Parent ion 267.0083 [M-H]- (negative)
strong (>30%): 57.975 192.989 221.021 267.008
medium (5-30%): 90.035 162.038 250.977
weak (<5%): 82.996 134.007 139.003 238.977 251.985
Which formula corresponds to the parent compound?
C11H12N2S3
Deduce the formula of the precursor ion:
C11H11N2S3-
For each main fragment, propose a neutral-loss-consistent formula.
251.985 C10H8N2S3-, 250.977 C10H7N2S3-, 238.977 C9H7N2S3-, 221.021 C10H9N2S2-, 192.989 C8H5N2S2-
From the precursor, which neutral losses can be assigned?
CH3 (a methyl radical) to 251.985, C2H4 (ethylene) to 238.977
Groups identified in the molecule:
thioether; thiophene; pyrimidine
Structure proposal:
CSc1nc2sc3c(c2c(=S)[nH]1)CCCC3
Which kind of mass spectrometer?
Orbitrap ID-X, MSn scans merged into one pseudo-MS2
CE:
stepped or merged NCE 20/40/45/60
